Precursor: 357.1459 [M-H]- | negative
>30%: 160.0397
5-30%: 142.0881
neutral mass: 358.1529
formula: C19H22N2O5
fragments: 160.0397 C9H6NO2-; 142.0881 C7H12NO2-
groups: carboxylic acid; amide; imide; benzene ring
smiles: Cc1ccc2c(c1)C(=O)N(CCC(=O)NC1(C(=O)O)CCCCC1)C2=O
instrument: Bruker timsTOF Pro 2
collision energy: 60 eV
ccs: 188.1
